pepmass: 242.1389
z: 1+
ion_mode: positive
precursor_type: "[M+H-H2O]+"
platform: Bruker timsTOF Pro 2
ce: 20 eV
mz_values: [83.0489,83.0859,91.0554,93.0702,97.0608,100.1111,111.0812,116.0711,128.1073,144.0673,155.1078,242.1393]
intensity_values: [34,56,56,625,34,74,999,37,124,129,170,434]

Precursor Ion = C12H20NO4+
Formula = C12H21NO5
Smiles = CC(C)CC(CNC(=O)C1COCCO1)C(=O)O
